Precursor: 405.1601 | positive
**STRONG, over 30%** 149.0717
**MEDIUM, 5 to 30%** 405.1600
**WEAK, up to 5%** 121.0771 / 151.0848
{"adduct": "[M+H]+", "formula": "C19H24N4O4S", "precursor_ion": "C19H25N4O4S+", "fragments": "149.0717 C8H9N2O+; 121.0771 C7H9N2+", "smiles": "COc1ccc(S(=O)(=O)N2CCN(C(=O)c3cn(C)nc3C3CC3)CC2)cc1", "name": "1-(3-cyclopropyl-1-methyl-1H-pyrazole-4-carbonyl)-4-(4-methoxybenzenesulfonyl)piperazine", "instrument": "Bruker timsTOF Pro 2", "collision_energy": "20 eV", "ccs": "197.8"}
